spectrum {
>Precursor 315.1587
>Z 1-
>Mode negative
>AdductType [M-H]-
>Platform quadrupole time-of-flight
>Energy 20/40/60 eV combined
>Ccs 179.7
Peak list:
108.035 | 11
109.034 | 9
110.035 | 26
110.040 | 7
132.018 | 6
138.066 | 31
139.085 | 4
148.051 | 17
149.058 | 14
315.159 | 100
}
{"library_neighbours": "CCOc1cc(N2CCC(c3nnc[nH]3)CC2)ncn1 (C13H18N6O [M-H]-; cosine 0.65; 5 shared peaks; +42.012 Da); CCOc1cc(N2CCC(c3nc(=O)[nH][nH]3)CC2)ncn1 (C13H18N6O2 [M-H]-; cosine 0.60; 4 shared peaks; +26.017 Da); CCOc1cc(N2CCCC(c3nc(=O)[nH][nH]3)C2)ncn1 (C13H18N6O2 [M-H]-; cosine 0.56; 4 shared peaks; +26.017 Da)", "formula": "C15H20N6O2", "smiles": "CCOc1cc(NC2CCC(=O)NC2c2cnn(C)c2)ncn1"}
